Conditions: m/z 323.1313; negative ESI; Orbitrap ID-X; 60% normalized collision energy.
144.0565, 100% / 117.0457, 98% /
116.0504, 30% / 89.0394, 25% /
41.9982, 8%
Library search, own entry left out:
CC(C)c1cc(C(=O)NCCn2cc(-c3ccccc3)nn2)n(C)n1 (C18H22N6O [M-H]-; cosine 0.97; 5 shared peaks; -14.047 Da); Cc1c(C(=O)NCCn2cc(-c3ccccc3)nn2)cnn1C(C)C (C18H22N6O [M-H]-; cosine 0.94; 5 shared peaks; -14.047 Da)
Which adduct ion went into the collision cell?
[M-H]-
What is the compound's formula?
C18H17FN4O
Which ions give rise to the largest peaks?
144.0565 C8H6N3-; 116.0504 C8H6N-; 89.0394 C7H5-; 41.9982 CNO-
Inferred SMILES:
Cc1cccc(C(=O)NCCn2cc(-c3ccccc3)nn2)c1F
